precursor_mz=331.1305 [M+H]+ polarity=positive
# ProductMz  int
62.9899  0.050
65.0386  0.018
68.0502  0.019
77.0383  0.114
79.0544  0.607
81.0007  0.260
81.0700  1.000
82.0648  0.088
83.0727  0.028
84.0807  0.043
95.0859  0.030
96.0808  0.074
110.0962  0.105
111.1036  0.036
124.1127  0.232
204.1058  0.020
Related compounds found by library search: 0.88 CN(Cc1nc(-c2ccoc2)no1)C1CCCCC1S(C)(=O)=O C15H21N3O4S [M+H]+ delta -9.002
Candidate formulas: C12H21F3N2O3S (+2.2 ppm), C18H22N2S2 (+2.4 ppm), C15H15FN6O2 (-2.5 ppm), C10H18N8O3S (+2.9 ppm), C18H19FN2OS (+9.1 ppm); 62 CHNOPSFCl formulas within 10 ppm
Write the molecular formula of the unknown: C12H21F3N2O3S
Fragment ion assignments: 124.1127 C8H14N+, 110.0962 C7H12N+, 96.0808 C6H10N+, 82.0648 C5H8N+, 81.0700 C6H9+, 81.0007 CH5O2S+, 79.0544 C6H7+, 62.9899 CH3OS+
Give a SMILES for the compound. CS(=O)(=O)C1CCCCC1N(C)CC(=O)NCC(F)(F)F
What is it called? 2-[(2-methanesulfonylcyclohexyl)(methyl)amino]-N-(2,2,2-trifluoroethyl)acetamide
Instrument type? Bruker timsTOF Pro 2
CE: 60 eV
CCS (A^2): 168.7
